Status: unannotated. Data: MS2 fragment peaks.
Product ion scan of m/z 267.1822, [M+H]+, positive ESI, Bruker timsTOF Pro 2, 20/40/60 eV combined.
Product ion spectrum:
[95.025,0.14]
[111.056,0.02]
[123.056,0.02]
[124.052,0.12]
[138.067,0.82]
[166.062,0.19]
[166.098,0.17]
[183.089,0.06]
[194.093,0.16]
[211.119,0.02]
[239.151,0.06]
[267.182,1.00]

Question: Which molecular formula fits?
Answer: C13H22N4O2
Question: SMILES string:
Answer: C(C)(C)(C)NC(=O)CN(C)c1cc(OCC)ncn1
